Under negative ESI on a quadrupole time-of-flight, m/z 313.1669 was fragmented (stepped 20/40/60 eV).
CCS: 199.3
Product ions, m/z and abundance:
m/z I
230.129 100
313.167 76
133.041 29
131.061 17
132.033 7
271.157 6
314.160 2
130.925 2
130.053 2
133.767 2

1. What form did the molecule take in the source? [M-H]-
2. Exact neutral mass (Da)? 314.1743
3. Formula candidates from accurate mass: C17H22N4O2 (-0.3 ppm), C12H25F3N4S (-3.3 ppm), C11H28Cl2N6 (-3.4 ppm); 29 CHNOPSFCl formulas within 10 ppm
4. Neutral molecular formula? C17H22N4O2
5. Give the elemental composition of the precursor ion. C17H21N4O2-
6. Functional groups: amide, tertiary amine, aniline nitrogen, benzene ring, piperidine
7. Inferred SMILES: Cc1cc(C(=O)Nc2ccccc2NC2CCN(C)CC2)on1
8. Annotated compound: 3-methyl-N-{2-[(1-methylpiperidin-4-yl)amino]phenyl}-1,2-oxazole-5-carboxamide
